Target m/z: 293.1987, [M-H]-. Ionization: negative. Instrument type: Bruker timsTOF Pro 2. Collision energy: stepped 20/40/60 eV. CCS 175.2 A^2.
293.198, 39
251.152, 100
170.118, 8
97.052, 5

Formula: C15H26N4O2
Precursor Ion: C15H25N4O2-
Fragments: 251.152 C12H19N4O2-; 170.118 C9H16NO2-; 97.052 C3H5N4-
Smiles: CC(C)C1OCCCC1C(=O)NCc1nncn1C(C)C
